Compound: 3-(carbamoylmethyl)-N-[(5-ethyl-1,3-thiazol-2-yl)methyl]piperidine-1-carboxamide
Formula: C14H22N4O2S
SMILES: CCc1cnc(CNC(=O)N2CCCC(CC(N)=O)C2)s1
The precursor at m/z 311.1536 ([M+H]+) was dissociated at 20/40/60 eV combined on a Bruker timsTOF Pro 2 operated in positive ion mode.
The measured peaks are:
65.0389 3
79.0544 2
80.0499 2
81.0700 5
82.0651 2
83.0494 3
84.0809 3
99.0266 17
108.0810 3
109.0653 3
124.0763 3
126.0378 62
126.0919 54
128.0335 3
143.1184 100
169.0435 36
169.0973 3
311.1539 5
